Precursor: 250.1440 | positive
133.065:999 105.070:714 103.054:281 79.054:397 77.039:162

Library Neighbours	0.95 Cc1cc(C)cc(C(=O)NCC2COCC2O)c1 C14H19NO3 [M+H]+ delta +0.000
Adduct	[M+H]+
Neutral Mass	249.1365
Formula	C14H19NO3
Fragments	133.065 C9H9O+, 105.070 C8H9+, 103.054 C8H7+, 79.054 C6H7+, 77.039 C6H5+
Diagnostic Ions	77.039 = phenyl
Rdbe	6
Smiles	CCc1ccc(C(=O)N(C)C(CC)C(=O)O)cc1
Instrument	Bruker timsTOF Pro 2
Collision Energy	40 eV
Ccs	156.5
